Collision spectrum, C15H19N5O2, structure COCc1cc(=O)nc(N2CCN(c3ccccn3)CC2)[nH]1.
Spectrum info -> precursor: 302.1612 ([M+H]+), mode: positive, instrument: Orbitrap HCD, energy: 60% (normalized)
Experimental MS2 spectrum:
	69.0445: 5.3 <C3H5N2+>
	78.0336: 6.0 <C5H4N+>
	82.0285: 2.8
	84.0554: 8.8
	94.0649: 6.3
	95.0602: 3.9 <C5H7N2+>
	96.0442: 18.0
	107.0601: 2.6 <C6H7N2+>
	119.0603: 4.6 <C7H7N2+>
	121.0758: 100.0 <C7H9N2+>
	122.0711: 27.2 <C6H8N3+>
	123.0788: 2.9 <C6H9N3+>
	132.0682: 3.7 <C8H8N2+>
	147.0915: 20.6 <C9H11N2+>
	150.0661: 26.0 <C7H8N3O+>
	151.0740: 15.4 <C7H9N3O+>
	167.0689: 4.1 <C7H9N3O2+>
	182.0925: 25.7 <C8H12N3O2+>
